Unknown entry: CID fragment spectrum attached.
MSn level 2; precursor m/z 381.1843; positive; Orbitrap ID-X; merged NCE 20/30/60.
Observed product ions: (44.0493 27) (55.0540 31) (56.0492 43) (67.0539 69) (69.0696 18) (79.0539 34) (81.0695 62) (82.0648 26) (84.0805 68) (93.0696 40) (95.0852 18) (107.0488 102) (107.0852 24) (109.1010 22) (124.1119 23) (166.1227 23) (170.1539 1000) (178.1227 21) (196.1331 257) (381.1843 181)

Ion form [M+H]+; neutral M computed as 381.1843 - 1.0073 = 380.1770.
Within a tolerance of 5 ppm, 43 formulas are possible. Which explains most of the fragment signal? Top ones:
C19H28N2O4S +0.1 ppm, 100%
C17H22F2N6O2 -0.5 ppm, 100%
C11H24N8O7 +0.6 ppm, 100%
On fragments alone C19H28N2O4S and C11H24N8O7 are a draw. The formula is C19H28N2O4S (+0.1 ppm, RDBE 7).
Fragment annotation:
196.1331 C11H18NO2+, loss of C8H11NO2S
170.1539 C10H20NO+, loss of C9H9NO3S
107.0488 C7H7O+, loss of C12H22N2O3S
84.0805 C5H10N+, loss of C14H19NO4S; tetrahydropyridinium (piperidine type)
81.0695 C6H9+, loss of C13H20N2O4S
67.0539 C5H7+, loss of C14H22N2O4S
56.0492 C3H6N+, loss of C16H23NO4S
We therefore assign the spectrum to CS(=O)(=O)c1ccc(CNC(=O)N2CCC(C3CCOCC3)CC2)cc1, a compound of formula C19H28N2O4S.
